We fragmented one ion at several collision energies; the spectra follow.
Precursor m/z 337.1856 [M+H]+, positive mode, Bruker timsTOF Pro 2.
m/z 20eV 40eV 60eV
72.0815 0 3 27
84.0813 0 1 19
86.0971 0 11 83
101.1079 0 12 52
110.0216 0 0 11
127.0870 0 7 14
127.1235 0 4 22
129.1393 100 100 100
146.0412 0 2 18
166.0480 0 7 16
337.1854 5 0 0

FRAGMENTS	166.0480 C6H7F3NO+; 146.0412 C6H6F2NO+; 129.1393 C7H17N2+; 127.1235 C7H15N2+; 127.0870 C6H11N2O+; 110.0216 C3H3F3N+; 101.1079 C5H13N2+; 86.0971 C5H12N+
FORMULA	C14H23F3N4O2
SMILES	CCN1CCCN(C(=O)NC2CC(=O)N(CC(F)(F)F)C2)CC1
NAME	4-ethyl-N-[5-oxo-1-(2,2,2-trifluoroethyl)pyrrolidin-3-yl]-1,4-diazepane-1-carboxamide
